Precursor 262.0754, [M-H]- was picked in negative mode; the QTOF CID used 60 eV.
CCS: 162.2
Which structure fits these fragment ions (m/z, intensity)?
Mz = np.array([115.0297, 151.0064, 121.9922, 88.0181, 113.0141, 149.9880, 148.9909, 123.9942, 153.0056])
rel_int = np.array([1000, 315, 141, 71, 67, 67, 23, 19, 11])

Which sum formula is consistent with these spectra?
C13H14ClN3O
What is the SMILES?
CCC1(NC(=O)c2n[nH]c3ccc(Cl)cc23)CC1
